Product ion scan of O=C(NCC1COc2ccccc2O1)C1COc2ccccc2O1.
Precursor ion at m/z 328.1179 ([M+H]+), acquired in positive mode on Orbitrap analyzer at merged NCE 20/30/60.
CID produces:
43.0176 15 C2H3O+
103.0538 15 C8H7+
107.0487 29 C7H7O+
121.0280 26 C7H5O2+
135.0436 84 C8H7O2+
149.0592 32 C9H9O2+
166.0860 30 C9H12NO2+
328.1175 100 C18H18NO5+
